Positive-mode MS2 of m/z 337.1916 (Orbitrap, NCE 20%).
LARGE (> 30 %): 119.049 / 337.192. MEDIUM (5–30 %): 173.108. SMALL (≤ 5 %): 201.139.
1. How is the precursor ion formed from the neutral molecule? [M+H]+
2. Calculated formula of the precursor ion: C21H25N2O2+
3. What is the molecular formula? C21H24N2O2
4. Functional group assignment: amide, benzene ring
5. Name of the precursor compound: 1,4-Bis(3-methylbenzoyl)-1,4-diazepane
6. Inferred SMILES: Cc1cccc(C(=O)N2CCCN(C(=O)c3cccc(C)c3)CC2)c1
